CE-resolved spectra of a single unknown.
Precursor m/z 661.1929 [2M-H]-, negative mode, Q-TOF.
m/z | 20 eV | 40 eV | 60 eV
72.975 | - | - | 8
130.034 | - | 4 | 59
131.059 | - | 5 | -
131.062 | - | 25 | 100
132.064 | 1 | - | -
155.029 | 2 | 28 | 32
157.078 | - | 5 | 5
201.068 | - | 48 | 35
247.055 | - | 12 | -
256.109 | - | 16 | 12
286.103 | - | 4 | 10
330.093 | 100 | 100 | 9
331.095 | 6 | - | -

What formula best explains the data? C16H17N3O3S. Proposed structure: Cc1ccccc1-n1c(SCC(=O)NC2CC2)nc(O)cc1=O.
